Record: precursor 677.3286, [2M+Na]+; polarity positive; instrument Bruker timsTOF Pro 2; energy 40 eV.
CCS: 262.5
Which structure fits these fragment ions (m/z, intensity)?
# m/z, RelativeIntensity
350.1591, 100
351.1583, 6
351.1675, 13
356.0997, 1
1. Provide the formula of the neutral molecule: C17H21N5O2
2. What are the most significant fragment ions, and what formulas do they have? 350.1591 C17H21N5NaO2+
